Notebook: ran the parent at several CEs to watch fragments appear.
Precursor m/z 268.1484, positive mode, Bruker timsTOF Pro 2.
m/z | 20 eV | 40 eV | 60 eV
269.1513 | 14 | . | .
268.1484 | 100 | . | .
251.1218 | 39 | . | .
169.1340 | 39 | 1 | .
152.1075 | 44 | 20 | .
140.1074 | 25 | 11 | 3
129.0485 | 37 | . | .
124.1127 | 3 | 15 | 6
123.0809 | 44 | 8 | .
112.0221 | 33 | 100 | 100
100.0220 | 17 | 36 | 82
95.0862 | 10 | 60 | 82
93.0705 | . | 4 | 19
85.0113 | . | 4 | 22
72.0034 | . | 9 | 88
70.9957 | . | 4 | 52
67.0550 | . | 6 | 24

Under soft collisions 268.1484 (C13H22N3OS+) leads; under hard collisions 112.0221 (C5H6NS+) leads.
adduct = [M+H]+
fragments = 251.1218 C13H19N2OS+; 169.1340 C9H17N2O+; 152.1075 C9H14NO+; 140.1074 C8H14NO+; 129.0485 C5H9N2S+; 124.1127 C8H14N+; 123.0809 C8H11O+; 112.0221 C5H6NS+
formula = C13H21N3OS
smiles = Cc1csc(CNC2CCCCCC2C(N)=O)n1
